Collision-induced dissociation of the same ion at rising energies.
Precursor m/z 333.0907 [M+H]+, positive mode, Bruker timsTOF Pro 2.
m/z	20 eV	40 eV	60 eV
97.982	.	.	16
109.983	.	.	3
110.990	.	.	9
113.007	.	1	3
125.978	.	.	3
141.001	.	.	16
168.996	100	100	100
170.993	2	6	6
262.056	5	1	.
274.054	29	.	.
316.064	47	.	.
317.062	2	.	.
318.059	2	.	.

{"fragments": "316.064 C16H14NO4S+; 274.054 C14H12NO3S+; 168.996 C7H5O3S+; 141.001 C6H5O2S+; 97.982 C4H2OS+", "formula": "C16H16N2O4S", "smiles": "COC(=O)c1ccc(C(=O)N(CCC(N)=O)c2ccccc2)s1"}
